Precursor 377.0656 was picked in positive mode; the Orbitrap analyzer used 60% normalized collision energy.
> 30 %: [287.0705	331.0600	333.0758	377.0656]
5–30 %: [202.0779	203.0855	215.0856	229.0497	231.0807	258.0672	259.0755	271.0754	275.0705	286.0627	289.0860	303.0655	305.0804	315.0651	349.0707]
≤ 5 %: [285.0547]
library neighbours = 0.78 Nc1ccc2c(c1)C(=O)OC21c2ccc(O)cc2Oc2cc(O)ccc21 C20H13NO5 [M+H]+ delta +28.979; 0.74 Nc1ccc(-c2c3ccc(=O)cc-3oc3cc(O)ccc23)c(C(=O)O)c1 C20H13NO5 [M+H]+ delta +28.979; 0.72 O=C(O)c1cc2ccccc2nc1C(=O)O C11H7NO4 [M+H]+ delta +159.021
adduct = [M+H]+
candidate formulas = C17H17ClN4S2 (0.0 ppm), C21H12O7 (+0.1 ppm), C15H13FN6OS2 (+1.8 ppm), C10H8F4N10S (-1.9 ppm), C20H7F3N4O (+3.0 ppm); 90 CHNOPSFCl formulas within 5 ppm
formula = C21H12O7
class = Benzopyrans / 1-benzopyrans
groups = carboxylic acid, lactone, phenol, benzene ring
name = 6-Carboxyfluorescein
smiles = O=C(O)c1ccc2c(c1)C1(OC2=O)c2ccc(O)cc2Oc2cc(O)ccc21
